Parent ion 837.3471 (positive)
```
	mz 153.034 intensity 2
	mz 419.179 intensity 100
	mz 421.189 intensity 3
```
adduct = [2M+H]+
formula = C22H24F2N2O4
smiles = COc1ccc(C(=O)N2CC(C)N(C(=O)c3ccc(OC)cc3F)C(C)C2)c(F)c1
instrument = Bruker timsTOF Pro 2
collision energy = 20 eV
ccs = 289.3
